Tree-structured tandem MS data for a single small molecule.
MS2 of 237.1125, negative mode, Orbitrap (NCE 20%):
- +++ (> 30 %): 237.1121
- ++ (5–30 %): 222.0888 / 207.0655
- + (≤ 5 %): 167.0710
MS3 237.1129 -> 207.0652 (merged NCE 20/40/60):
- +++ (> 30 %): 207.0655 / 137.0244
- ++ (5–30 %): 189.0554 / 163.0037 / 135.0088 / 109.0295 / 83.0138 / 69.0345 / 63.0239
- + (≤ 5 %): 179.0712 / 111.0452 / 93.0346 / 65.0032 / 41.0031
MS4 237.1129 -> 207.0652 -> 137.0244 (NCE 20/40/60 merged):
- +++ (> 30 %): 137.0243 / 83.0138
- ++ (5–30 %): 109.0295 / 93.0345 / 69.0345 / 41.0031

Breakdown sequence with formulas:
C13H17O4- -(C2H6)-> C11H11O4- -(C4H6O)-> C7H5O3-
Question: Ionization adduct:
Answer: [M-H]-
Question: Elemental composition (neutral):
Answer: C13H18O4
Question: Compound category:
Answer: Organooxygen compounds / Carbonyl compounds
Question: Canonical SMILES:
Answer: CCCC(=O)c1c(OC)cc(O)c(CC)c1O
Question: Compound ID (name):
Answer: Deoxyphomalone
Question: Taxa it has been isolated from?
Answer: Leptosphaeria etheridgei
